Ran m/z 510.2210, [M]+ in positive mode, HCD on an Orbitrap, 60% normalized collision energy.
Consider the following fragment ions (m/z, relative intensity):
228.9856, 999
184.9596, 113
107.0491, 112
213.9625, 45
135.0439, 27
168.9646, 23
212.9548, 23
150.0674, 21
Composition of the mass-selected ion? C26H41BrNO4+. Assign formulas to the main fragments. 228.9856 C9H10BrO2+; 213.9625 C8H7BrO2+; 184.9596 C7H6BrO+; 107.0491 C7H7O+. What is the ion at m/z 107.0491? C7H7O+. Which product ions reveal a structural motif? 107.0491 = hydroxybenzyl. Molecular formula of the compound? C26H41BrNO4+. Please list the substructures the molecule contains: methoxy, quaternary ammonium, benzene ring, morpholine, aryl bromide. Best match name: Pinaverium. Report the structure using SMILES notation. COc1cc(Br)c(C[N+]2(CCOCCC3CCC4CC3C4(C)C)CCOCC2)cc1OC.
